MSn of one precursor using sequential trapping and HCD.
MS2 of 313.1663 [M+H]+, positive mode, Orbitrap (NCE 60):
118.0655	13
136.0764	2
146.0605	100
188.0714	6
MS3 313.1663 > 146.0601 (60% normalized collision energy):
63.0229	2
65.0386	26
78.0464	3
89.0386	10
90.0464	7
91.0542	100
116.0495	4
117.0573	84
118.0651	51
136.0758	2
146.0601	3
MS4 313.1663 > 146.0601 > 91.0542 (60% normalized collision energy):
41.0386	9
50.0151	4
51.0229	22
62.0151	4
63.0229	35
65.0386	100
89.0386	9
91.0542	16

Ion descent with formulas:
C17H21N4O2+ -(C8H13N3O)-> C9H8NO+ -(C2HNO)-> C7H7+
- Formula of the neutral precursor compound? C17H20N4O2
- Translate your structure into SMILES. CC(=O)N1CCc2cc(C(=O)Nc3c(C)c(C)nn3C)ccc21
